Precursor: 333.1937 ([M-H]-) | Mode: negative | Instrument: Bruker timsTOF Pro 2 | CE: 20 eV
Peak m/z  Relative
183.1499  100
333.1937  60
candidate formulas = C17H26N4O3 (+1.5 ppm), C11H27N8O2P (+4.5 ppm), C10H23FN10O2 (+6.1 ppm), C17H29ClF2N2 (+6.7 ppm), C14H30N4O3S (-8.6 ppm); 20 CHNOPSFCl formulas within 10 ppm
formula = C17H26N4O3
precursor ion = C17H25N4O3-
fragments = 183.1499 C10H19N2O-
groups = amide; urea; pyridine; piperidine
smiles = CC(C)C(=O)NCC1CCCN(C(=O)Nc2cccn(C)c2=O)C1
